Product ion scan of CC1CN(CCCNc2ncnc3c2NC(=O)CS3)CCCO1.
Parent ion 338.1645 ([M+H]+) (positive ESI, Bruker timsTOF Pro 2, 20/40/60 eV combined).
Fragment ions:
strong (>30%): 223.065 [C9H11N4OS+] 338.165 [C15H24N5O2S+]
medium (5-30%): 181.055 [C7H9N4S+] 167.039 [C6H7N4S+] 195.034 [C7H7N4OS+] 137.083 [C6H9N4+] 154.040 225.062
Collision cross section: 180.1
